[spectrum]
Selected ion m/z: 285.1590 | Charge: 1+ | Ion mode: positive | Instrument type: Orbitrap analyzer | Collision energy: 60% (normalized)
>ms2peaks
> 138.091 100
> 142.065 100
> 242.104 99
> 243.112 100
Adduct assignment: [M]+
What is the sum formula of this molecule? C15H19N5O
Which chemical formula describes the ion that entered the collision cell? C15H19N5O+
Can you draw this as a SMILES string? Cc1nnc(NC(=O)c2cccc(N(C)C)c2)n1C1CC1
